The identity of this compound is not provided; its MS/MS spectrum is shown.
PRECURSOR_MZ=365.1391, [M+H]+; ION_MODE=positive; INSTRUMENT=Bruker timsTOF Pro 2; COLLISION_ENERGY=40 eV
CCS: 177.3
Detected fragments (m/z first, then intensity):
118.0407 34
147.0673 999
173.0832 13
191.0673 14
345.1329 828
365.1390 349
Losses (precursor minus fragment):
FH (hydrogen fluoride) to 345.1329
Determine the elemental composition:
C18H16F4N4
Structure, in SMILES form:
FC(F)(F)c1ccccc1C1(F)CCN(c2ncnc3[nH]ccc23)CC1
Putative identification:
4-fluoro-1-{7H-pyrrolo[2,3-d]pyrimidin-4-yl}-4-[2-(trifluoromethyl)phenyl]piperidine
